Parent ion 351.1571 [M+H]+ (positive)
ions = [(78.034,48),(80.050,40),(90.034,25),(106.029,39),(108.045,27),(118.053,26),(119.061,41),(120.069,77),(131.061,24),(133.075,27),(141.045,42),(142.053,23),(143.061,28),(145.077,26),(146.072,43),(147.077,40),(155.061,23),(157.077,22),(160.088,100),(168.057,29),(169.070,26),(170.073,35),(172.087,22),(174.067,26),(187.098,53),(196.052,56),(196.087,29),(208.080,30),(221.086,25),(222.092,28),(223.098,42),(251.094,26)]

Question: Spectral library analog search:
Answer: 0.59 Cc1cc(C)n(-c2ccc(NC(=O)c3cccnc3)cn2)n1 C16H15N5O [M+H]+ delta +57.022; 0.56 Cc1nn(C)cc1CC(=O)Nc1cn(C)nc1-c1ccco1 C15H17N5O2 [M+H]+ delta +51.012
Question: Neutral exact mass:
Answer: 350.1491
Question: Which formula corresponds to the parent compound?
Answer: C18H18N6O2
Question: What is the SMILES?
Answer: c1(C)cc(C)n(-c2ccc(NC(=O)c3ccc(C(=O)NC)nc3)cn2)n1
Question: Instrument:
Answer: Bruker timsTOF Pro 2
Question: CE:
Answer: 60 eV
Question: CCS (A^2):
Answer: 194.6
